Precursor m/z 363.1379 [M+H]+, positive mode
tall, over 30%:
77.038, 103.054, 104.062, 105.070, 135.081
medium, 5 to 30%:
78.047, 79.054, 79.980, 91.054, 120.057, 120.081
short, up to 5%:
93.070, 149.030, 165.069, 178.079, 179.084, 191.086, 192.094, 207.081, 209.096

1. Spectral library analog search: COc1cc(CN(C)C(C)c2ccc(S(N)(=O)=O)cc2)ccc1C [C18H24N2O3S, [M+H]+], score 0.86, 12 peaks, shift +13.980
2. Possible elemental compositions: C18H22N2O4S (+1.6 ppm), C17H27ClO4S (-3.4 ppm), C13H28FO6PS (-6.1 ppm), C15H24Cl2N4O2 (+8.3 ppm); 104 CHNOPSFCl formulas within 10 ppm
3. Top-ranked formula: C18H22N2O4S
4. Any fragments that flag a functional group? 91.054 = benzyl/tropylium; 77.038 = phenyl
5. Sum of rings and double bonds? 9
6. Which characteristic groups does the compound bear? amide, methoxy, sulfonamide, benzene ring
7. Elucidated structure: COc1cc(CC(=O)NC(C)c2cccc(S(N)(=O)=O)c2)ccc1C
8. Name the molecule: 2-(3-methoxy-4-methylphenyl)-N-[1-(3-sulfamoylphenyl)ethyl]acetamide
9. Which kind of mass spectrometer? Bruker timsTOF Pro 2
10. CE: 60 eV
11. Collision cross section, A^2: 187.8
